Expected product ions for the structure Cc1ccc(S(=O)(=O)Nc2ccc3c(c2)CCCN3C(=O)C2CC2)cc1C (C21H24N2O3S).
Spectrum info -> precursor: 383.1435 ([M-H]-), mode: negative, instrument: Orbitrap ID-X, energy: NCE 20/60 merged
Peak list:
383.1433   100 (C21H23N2O3S-)
355.1110   6 (C19H19N2O3S-)
315.1162   4 (C17H19N2O2S-)
314.1087   5 (C17H18N2O2S-)
313.1006   9 (C17H17N2O2S-)
287.0848   2 (C15H15N2O2S-)
215.1179   7 (C13H15N2O-)
214.1102   4 (C13H14N2O-)
169.0319   73 (C8H9O2S-)
63.9619   5 (O2S-)
